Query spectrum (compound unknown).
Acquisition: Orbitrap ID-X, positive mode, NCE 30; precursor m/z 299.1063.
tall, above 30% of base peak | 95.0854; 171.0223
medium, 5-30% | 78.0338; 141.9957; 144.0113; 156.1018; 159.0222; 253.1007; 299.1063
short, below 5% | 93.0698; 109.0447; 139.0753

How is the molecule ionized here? [M+H]+. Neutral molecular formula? C13H18N2O4S. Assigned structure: O=C(O)C1CCC(CNS(=O)(=O)c2cccnc2)CC1.
